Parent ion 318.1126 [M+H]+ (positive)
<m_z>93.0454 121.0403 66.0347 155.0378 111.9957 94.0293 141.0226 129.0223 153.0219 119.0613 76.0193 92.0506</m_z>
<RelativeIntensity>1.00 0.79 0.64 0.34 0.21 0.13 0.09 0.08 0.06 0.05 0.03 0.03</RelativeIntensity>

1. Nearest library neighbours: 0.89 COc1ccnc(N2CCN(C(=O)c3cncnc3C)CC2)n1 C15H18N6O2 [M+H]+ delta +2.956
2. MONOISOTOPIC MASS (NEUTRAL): 317.1043
3. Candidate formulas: C10H13F2N7O3 (+1.7 ppm), C15H16ClN5O (+3.1 ppm), C11H22F2NO3PS (+8.6 ppm); 52 CHNOPSFCl formulas within 10 ppm
4. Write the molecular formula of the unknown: C15H16ClN5O
5. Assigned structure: Cc1ncncc1C(=O)N1CCN(c2ccc(Cl)cn2)CC1
6. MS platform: Bruker timsTOF Pro 2
7. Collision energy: 60 eV
8. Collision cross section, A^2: 175.9
